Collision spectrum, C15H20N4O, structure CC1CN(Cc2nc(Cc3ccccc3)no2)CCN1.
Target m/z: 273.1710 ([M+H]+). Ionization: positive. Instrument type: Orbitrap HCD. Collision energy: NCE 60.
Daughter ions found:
# Mid-size peaks
72.0804 [C4H10N+] 84.0804 [C5H10N+] 97.0073 132.0553 [C7H6N3+]
# Big peaks
70.0648 [C4H8N+] 98.0835 [C5H10N2+] 113.1069 [C6H13N2+]
